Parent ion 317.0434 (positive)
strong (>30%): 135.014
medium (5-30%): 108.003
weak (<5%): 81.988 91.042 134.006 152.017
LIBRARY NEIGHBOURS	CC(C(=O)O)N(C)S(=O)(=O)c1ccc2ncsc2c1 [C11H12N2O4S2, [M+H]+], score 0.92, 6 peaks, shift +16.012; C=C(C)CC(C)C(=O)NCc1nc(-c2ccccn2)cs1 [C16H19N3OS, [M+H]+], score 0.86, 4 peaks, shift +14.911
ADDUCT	[M+H]+
FORMULA	C12H13FN2O3S2
SMILES	FCC1CN(S(=O)(=O)c2ccc3ncsc3c2)CCO1
INSTRUMENT	Bruker timsTOF Pro 2
COLLISION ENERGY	60 eV
CCS	174.2
